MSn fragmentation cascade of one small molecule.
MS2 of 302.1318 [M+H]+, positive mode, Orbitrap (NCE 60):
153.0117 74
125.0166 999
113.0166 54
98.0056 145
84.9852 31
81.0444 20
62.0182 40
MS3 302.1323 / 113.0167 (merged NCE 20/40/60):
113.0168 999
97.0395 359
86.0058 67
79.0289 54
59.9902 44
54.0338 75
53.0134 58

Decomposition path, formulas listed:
C16H20N3OS+, minus C12H15NO gives C4H5N2S+
formula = C16H19N3OS
smiles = CCC(C)c1ccc(NC(=O)CSc2ncccn2)cc1
